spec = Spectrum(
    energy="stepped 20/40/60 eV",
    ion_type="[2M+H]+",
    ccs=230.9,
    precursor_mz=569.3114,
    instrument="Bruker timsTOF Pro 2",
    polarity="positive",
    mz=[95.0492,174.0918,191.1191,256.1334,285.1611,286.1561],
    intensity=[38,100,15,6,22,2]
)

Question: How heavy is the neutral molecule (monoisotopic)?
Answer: 284.1525
Question: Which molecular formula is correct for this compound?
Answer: C17H20N2O2
Question: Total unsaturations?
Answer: 9
Question: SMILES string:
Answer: Cc1ccc(CNCc2ccc(N3CCCC3=O)cc2)o1
